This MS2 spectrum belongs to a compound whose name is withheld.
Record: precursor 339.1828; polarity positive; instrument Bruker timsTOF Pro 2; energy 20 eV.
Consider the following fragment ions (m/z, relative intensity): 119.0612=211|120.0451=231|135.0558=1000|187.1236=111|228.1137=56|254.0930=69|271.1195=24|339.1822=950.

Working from [M+H]+: M = 339.1828 - 1.0073 = 338.1755 Da.
Elemental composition C19H22N4O2 (+3.7 ppm, RDBE 11), picked from 36 formulas within 10 ppm.
Fragment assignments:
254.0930 C14H12N3O2+, loss of C5H11N
228.1137 C13H14N3O+, loss of C6H9NO
187.1236 C12H15N2+, loss of C7H8N2O2
135.0558 C7H7N2O+, loss of C12H16N2O
120.0451 C7H6NO+, loss of C12H17N3O
119.0612 C7H7N2+, loss of C12H16N2O2
Substructures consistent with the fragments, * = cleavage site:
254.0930 *C(=O)c1ccc(NC(=O)c2cc3n(n2)CCC3)cc1
228.1137 *c1ccc(NC(=O)c2cc3n(n2)CCC3)cc1
135.0558 *C(=O)c1cc2n(n1)CCC2
It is N-[4-(cyclopentylcarbamoyl)phenyl]-4H,5H,6H-pyrrolo[1,2-b]pyrazole-2-carboxamide, C19H22N4O2; SMILES string O=C(NC1CCCC1)c1ccc(NC(=O)c2cc3n(n2)CCC3)cc1.
